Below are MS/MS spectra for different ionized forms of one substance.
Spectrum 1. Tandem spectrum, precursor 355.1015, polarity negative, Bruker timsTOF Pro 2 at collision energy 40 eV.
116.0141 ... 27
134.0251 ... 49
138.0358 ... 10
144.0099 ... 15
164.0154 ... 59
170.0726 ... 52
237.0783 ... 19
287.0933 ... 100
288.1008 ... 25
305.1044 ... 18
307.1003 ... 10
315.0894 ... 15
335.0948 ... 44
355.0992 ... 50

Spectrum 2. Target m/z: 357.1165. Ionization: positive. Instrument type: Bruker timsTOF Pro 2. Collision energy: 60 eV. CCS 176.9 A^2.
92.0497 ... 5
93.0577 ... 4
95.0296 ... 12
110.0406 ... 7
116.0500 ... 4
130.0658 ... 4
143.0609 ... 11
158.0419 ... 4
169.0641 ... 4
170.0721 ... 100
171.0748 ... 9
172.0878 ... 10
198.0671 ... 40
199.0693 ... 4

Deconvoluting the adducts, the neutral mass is 356.1088 from 355.1015 as [M-H]-; 356.1092 from 357.1165 as [M+H]+.
FORMULA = C18H14F2N4O2
FRAGMENTS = from the [M+H]+ precursor, 158.0419 C7H6F2NO+; 95.0296 C6H4F+; 92.0497 C6H6N+
SMILES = O=C(Nc1cccc(OC(F)F)c1)c1ccc(Nc2ncccn2)cc1
NAME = N-[3-(difluoromethoxy)phenyl]-4-[(pyrimidin-2-yl)amino]benzamide
